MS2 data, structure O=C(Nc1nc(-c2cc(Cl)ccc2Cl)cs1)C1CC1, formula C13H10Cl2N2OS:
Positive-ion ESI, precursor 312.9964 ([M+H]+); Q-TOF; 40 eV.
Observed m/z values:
{"peakList": {"244.971": [1000, "C9H7Cl2N2S+"], "210.003": 171, "167.980": 138, "202.949": 41, "217.960": 39, "182.991": 27}}
Collision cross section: 167.9
